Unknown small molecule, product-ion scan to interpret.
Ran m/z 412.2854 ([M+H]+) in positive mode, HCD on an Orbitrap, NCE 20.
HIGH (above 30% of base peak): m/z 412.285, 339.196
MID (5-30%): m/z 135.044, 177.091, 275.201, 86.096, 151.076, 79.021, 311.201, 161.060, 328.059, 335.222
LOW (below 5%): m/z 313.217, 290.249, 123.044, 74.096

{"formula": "C26H37NO3", "smiles": "CC(C)CNC(=O)C=CC=CCCCCCCCCC=Cc1ccc2c(c1)OCO2", "name": "Brachystamide b", "main_family": "Piperaceae"}
